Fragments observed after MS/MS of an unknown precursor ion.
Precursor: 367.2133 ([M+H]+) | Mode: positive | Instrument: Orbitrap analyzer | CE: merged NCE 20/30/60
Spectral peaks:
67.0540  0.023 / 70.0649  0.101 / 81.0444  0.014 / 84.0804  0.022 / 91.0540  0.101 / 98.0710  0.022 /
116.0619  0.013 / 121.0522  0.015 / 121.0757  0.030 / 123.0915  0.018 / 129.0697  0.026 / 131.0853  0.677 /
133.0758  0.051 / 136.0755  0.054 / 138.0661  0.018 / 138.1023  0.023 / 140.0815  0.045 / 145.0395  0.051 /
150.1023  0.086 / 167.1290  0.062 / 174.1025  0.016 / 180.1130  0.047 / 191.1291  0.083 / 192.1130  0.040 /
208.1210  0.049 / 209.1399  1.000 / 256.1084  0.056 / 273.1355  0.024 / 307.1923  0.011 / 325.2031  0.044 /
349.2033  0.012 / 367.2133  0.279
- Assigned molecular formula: C21H26N4O2
- Can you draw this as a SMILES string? c12ccccc1C(C(=O)N1CCCC(c3[nH]ncc3NC(C)=O)C1)CCC2
